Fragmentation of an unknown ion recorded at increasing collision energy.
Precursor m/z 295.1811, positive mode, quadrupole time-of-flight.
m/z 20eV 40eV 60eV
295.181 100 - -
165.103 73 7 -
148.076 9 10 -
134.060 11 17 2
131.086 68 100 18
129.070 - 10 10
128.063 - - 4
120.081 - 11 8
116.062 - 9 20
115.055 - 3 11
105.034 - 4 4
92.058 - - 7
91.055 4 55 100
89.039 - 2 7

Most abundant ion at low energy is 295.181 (C19H23N2O+); at high energy it is 91.055 (C7H7+).
Adduct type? [M+H]+
Annotate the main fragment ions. 165.103 C9H13N2O+; 134.060 C8H8NO+; 131.086 C10H11+; 129.070 C10H9+; 120.081 C8H10N+; 116.062 C9H8+; 115.055 C9H7+; 91.055 C7H7+
Empirical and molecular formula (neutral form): C19H22N2O
Canonical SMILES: c12ccccc1CC(N(C)C(=O)c1ccc(CN)cc1)CC2
